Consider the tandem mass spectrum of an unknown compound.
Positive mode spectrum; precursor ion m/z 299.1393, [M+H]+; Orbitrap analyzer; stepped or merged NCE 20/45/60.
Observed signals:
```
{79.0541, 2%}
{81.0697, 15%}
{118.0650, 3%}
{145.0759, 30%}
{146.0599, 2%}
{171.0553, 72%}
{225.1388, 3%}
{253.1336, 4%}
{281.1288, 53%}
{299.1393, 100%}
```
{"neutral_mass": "298.1317", "precursor_ion": "C17H19N2O3+", "fragments": "281.1288 C17H17N2O2+; 171.0553 C10H7N2O+; 145.0759 C9H9N2+", "neutral_losses": "H2O (water) to 281.1288", "formula": "C17H18N2O3", "rdbe": "10", "groups": "carboxylic acid; amide; benzene ring; pyridine", "smiles": "O=C(O)C1CCCCC1C(=O)Nc1cnc2ccccc2c1"}
